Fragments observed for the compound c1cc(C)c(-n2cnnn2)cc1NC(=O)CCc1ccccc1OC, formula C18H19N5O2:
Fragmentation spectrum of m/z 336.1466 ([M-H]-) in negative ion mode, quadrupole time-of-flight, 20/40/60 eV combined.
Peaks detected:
{336.1473 43 C18H18N5O2-; 308.1410 37; 293.1175 4; 281.1295 4; 276.1142 4; 172.0516 21; 160.0880 23; 158.0362 32; 147.0450 7 C9H7O2-; 146.0726 100; 145.0647 68 C10H9O-; 144.0570 13 C8H6N3-; 131.0490 19 C9H7O-; 119.0503 6 C8H7O-}
